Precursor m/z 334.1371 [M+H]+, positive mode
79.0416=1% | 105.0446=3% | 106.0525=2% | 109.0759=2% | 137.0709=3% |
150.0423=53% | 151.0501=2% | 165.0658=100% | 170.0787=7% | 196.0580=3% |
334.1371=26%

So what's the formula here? C14H18F3N3O3. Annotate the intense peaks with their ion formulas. 170.0787 C6H11F3NO+; 165.0658 C8H9N2O2+; 150.0423 C7H6N2O2+. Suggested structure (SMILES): C1CN(C(=O)Nc2cc(C)cnc2OC)CCC1(O)C(F)(F)F. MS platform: Orbitrap ID-X. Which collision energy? NCE 20/30/60 merged.
